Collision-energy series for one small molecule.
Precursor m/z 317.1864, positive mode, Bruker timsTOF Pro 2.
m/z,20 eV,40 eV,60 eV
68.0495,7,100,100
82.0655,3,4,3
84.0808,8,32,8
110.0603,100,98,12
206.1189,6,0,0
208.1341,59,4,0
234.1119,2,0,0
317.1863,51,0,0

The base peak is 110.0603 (C6H8NO+) when the collision energy is low and 68.0495 (C4H6N+) when it is high.
Adduct	[M+H]+
Fragments	208.1341 C12H18NO2+, 110.0603 C6H8NO+, 84.0808 C5H10N+, 68.0495 C4H6N+
Formula	C18H24N2O3
Smiles	C1CC(Oc2ccc(OC)cc2)CCN1Cc1c(C)noc1C
